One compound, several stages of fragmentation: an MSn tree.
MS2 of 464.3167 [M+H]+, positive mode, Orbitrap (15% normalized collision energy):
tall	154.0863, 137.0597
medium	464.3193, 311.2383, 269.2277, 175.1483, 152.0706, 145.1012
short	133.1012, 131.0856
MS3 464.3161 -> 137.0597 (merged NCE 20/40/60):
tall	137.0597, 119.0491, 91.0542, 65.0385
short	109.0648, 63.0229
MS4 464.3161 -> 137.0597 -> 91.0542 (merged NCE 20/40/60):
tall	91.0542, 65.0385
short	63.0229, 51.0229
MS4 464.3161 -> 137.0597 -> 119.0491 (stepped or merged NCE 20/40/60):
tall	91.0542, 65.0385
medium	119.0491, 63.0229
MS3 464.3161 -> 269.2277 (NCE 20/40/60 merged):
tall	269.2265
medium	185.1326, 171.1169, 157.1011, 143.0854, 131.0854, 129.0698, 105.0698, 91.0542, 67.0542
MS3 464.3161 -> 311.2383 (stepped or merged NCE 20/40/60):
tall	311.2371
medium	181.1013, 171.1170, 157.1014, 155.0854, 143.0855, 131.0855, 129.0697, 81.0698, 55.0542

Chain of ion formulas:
C30H42NO3+ -(C22H33NO)-> C8H9O2+ -(CH2O2)-> C7H7+
C30H42NO3+ -(C22H33NO)-> C8H9O2+ -(H2O)-> C8H7O+
C30H42NO3+ -(C10H13NO3)-> C20H29+
C30H42NO3+ -(C8H11NO2)-> C22H31O+
Q: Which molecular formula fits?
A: C30H41NO3
Q: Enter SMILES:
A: C(C=CCC=CCC=CCC=CCC)C=CCC=CCCC(=O)NCCc1ccc(O)c(O)c1
Q: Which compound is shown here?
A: dopamine-C22:6
